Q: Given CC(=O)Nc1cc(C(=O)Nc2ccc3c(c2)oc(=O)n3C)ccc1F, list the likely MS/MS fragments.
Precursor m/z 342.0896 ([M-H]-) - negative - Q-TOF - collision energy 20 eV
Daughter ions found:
(132.046, 3)
(300.080, 11) (C15H11FN3O3-)
(307.060, 7) (C16H9N3O4-)
(322.084, 100) (C17H12N3O4-)
(342.090, 77) (C17H13FN3O4-)
Ion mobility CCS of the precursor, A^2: 183.6
